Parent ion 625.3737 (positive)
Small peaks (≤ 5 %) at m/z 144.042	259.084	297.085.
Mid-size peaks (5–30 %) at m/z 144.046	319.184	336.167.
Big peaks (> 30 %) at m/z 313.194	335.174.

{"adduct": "[2M+H]+", "formula": "C19H24N2O2", "smiles": "CCOC1CC(N(C)C(=O)c2cc3ccccn3c2)C12CCC2", "instrument": "Bruker timsTOF Pro 2", "collision_energy": "stepped 20/40/60 eV", "ccs": "251.4"}
